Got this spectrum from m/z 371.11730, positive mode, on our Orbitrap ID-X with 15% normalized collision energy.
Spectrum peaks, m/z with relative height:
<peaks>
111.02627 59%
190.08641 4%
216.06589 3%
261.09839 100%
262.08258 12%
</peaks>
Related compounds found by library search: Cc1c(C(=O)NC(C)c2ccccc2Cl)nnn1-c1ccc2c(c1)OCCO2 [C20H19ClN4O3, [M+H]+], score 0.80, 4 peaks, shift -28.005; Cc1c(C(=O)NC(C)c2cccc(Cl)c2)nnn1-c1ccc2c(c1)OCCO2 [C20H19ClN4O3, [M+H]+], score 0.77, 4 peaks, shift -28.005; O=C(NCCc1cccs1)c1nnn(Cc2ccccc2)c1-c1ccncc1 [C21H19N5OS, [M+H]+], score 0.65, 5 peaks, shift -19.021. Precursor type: [M+H]+. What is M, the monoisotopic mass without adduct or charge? 370.1100. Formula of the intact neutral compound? C18H18N4O3S. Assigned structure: Cc1c(C(=O)NC(C)c2ccsc2)nnn1-c1ccc2c(c1)OCCO2.
